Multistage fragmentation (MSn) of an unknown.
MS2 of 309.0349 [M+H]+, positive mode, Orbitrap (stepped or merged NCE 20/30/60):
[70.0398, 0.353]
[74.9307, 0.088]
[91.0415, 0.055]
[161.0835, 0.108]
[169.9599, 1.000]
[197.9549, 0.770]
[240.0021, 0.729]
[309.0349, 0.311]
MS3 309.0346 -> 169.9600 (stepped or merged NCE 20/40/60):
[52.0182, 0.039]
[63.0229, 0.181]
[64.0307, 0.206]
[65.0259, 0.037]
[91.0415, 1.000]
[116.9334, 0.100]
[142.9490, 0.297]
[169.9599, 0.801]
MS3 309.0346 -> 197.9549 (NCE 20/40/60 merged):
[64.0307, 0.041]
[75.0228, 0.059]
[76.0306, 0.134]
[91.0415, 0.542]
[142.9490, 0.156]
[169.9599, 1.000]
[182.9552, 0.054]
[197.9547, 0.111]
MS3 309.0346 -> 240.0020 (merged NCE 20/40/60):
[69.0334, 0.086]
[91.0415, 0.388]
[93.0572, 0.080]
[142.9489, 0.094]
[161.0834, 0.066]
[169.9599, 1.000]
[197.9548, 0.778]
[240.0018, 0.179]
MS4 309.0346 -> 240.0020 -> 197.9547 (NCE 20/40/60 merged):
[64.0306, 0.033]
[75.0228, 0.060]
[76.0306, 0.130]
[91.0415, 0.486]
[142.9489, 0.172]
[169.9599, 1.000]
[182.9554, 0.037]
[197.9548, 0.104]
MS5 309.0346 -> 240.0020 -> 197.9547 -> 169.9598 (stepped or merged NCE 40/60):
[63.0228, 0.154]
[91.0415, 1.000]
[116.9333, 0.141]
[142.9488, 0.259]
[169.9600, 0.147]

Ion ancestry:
C12H14BrN4O+ -(C6H9N3O)-> C6H5BrN+
C12H14BrN4O+ -(C5H9N3)-> C7H5BrNO+
C12H14BrN4O+ -(C2H3N3)-> C10H11BrNO+ -(C3H6)-> C7H5BrNO+ -(CO)-> C6H5BrN+
1. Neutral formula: C12H13BrN4O
2. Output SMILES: CC(CC(=O)Nc1ccc(Br)cc1)n1cncn1
